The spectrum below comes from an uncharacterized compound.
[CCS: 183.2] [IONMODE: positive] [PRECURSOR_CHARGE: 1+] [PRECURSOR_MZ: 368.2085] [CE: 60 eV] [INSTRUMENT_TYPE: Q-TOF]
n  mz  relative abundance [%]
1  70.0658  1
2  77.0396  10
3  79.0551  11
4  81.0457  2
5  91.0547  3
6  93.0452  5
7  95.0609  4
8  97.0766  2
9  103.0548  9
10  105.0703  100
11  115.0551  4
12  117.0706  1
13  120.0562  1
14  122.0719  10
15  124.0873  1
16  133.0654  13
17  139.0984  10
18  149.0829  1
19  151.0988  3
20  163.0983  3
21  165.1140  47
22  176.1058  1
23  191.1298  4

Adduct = [M+H]+
Formula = C20H25N5O2
Groups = amide, aniline nitrogen, benzene ring, piperazine, pyrimidine
Smiles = Cc1cccc2c1OC(C(=O)N1CCN(c3ccnc(N(C)C)n3)CC1)C2
Name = N,N-dimethyl-4-[4-(7-methyl-2,3-dihydro-1-benzofuran-2-carbonyl)piperazin-1-yl]pyrimidin-2-amine
